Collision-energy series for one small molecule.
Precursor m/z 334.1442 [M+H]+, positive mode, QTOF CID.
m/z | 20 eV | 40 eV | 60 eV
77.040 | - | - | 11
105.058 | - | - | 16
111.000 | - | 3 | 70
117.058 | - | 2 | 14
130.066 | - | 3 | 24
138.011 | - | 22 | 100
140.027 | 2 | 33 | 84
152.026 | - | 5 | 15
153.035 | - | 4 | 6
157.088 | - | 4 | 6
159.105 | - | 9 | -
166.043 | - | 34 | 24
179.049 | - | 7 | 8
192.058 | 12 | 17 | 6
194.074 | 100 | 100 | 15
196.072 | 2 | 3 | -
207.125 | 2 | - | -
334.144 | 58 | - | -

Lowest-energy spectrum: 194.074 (C11H13ClN+) on top. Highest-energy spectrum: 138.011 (C7H5ClN+) on top.
Fragments	194.074 C11H13ClN+, 192.058 C11H11ClN+, 166.043 C9H9ClN+, 152.026 C8H7ClN+, 140.027 C7H7ClN+, 138.011 C7H5ClN+, 130.066 C9H8N+, 117.058 C8H7N+
Formula	C16H20ClN5O
Smiles	O=C(NC1CCN(c2ccc(Cl)cc2)CC1)c1cn(CC)nn1
